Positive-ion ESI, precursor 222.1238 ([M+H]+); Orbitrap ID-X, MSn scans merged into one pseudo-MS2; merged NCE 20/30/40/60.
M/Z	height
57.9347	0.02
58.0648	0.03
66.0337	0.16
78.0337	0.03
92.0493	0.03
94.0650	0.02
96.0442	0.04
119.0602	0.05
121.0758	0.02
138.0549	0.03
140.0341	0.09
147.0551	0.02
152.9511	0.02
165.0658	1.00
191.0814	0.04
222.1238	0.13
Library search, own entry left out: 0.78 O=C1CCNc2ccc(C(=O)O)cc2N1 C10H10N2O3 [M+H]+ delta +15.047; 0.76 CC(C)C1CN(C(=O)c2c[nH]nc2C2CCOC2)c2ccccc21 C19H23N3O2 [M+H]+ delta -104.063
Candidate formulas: C11H15N3O2 (+0.4 ppm), C6H16ClN7 (+4.3 ppm), C8H16FN3O3 (-4.7 ppm)
Molecular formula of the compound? C11H15N3O2
PRECURSOR_FORMULA: C11H16N3O2+
Groups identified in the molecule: carboxylic acid; tertiary amine; pyridine; piperazine
Assigned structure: N1(c2cc(C(=O)O)ccn2)CCN(C)CC1
